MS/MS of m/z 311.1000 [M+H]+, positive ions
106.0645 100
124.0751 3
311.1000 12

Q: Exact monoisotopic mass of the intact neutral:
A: 310.0929
Q: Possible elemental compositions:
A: C15H13F3N2O2 (-0.6 ppm), C9H19Cl2F3N4 (-3.8 ppm), C12H14N4O6 (+4.5 ppm); 31 CHNOPSFCl formulas within 5 ppm
Q: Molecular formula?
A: C15H13F3N2O2
Q: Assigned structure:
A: O=C(Nc1cccc(C(F)(F)F)c1)OCCc1ccccn1
Q: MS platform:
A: Orbitrap ID-X
Q: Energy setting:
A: 20% (normalized)
